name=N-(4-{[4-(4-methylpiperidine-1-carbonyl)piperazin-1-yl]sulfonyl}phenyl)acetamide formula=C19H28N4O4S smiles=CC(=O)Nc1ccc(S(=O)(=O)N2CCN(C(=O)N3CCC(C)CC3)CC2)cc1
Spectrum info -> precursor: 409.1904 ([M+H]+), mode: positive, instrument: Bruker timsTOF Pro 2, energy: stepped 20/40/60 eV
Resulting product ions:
# +++ (>30%)
126.092
# ++ (5-30%)
83.086, 84.082, 409.191
# + (<5%)
97.065, 134.060, 198.022
